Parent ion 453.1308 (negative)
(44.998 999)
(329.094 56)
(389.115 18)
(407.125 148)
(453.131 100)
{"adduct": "[M+HCOO]-", "formula": "C21H25ClO6", "class": "Organic oxygen compounds > Organooxygen compounds > Carbohydrates and carbohydrate conjugates", "smiles": "CCOc1ccc(Cc2cc(C3OC(CO)C(O)C(O)C3O)ccc2Cl)cc1", "name": "Dapagliflozin", "instrument": "Orbitrap ID-X", "collision_energy": "NCE 15%"}
